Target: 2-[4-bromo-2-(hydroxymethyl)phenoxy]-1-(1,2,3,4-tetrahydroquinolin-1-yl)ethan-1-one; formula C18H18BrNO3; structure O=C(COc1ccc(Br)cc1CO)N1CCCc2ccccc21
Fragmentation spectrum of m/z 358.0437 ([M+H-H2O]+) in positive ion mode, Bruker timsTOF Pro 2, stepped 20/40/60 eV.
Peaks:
**DOMINANT (> 30 %)** 118.0656 [C8H8N+] 146.0971 [C10H12N+] 358.0439 [C18H17BrNO2+]
**INTERMEDIATE (5–30 %)** 91.0544 [C7H7+] 130.0657 [C9H8N+] 131.0734 [C9H9N+] 144.0813 [C10H10N+] 146.0606 [C9H8NO+] 172.0762 [C11H10NO+] 174.0921 [C11H12NO+] 184.9602 [C7H6BrO+]
CCS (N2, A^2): 174.5
